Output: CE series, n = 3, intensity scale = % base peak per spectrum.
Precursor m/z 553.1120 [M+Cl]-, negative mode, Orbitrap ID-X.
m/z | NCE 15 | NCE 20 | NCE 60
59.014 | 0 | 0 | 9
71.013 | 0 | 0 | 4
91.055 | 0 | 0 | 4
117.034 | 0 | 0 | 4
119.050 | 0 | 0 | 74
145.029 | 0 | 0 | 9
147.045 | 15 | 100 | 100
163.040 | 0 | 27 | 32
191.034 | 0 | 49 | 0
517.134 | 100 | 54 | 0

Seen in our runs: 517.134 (C25H25O12-) tops the low-energy scan, 147.045 (C9H7O2-) tops the high-energy scan.
Formula: C25H26O12
Class: Phenylpropanoids and polyketides > Cinnamic acids and derivatives
Smiles: O=C(C=Cc1ccc(O)cc1)OCC1=CC2OC(=O)C3=COC(OC4OC(CO)C(O)C(O)C4O)C1C32
Name: 10-O-Coumaroyl-10-O-deacetylasperuloside
Reported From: Daphniphyllum himalense, Daphniphyllum himalaense, Daphniphyllum angustifolium
